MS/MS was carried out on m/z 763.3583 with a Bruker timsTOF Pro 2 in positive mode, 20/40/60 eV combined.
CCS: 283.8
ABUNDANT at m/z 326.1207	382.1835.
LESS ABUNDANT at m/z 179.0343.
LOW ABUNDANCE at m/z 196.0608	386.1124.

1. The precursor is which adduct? [2M+H]+
2. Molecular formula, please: C20H25F2NO4
3. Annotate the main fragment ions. 179.0343 C9H7O4+
4. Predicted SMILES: CC(C)(C)OC(=O)COc1ccc(C(=O)NC2CC3(C2)CC(F)(F)C3)cc1
